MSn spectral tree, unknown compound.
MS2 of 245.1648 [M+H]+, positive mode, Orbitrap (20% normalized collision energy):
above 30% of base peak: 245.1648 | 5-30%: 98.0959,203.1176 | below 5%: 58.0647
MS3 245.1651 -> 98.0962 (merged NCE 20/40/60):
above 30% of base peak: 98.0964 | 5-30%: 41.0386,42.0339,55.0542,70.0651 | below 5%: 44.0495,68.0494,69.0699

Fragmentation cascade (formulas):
C15H21N2O+ -(C9H9NO)-> C6H12N+
FORMULA: C15H20N2O
CLASS: Alkaloids and derivatives / Lupin alkaloids
SMILES: C12CC(CN(CCC=C)C1)Cn1c2cccc1=O
NAME: Rhombifoline
MAIN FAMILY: Fabaceae
